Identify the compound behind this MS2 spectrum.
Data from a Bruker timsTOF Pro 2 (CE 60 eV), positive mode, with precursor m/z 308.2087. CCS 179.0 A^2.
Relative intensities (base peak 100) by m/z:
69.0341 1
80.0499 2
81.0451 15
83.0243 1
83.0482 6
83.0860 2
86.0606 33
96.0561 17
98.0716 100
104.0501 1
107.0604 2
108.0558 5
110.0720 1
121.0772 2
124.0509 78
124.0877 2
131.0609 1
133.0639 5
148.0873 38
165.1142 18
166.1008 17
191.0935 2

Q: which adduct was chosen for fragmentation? [M+H]+. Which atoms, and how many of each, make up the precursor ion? C15H26N5O2+. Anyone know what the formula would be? C15H25N5O2. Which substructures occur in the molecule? amide, urea, pyrazole. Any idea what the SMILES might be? c1cn(C)nc1NC(=O)CCCNC(=O)NC1CCCCC1.
